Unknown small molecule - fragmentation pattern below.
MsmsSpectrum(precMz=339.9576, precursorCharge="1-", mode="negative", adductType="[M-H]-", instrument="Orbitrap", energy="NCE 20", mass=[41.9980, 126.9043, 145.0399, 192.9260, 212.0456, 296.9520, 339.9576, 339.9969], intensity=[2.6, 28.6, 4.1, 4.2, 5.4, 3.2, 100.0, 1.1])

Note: [M-H]- assumed; M = 339.9576 + 1.0073 = 340.9649 Da.
Allowing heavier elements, C11H8IN3O2 fits at -3.7 ppm (RDBE 9).
Product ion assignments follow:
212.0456 C11H6N3O2-, loss of hydrogen iodide (HI)
192.9260 C3H2IN2-, loss of C8H5NO2
126.9043 I-, loss of C11H7N3O2; iodide
Parts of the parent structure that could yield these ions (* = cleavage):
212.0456 *c1cnc(=O)[nH]c1NC(=O)c1ccccc1
Structure: O=C(Nc1[nH]c(=O)ncc1I)c1ccccc1 (C11H8IN3O2).
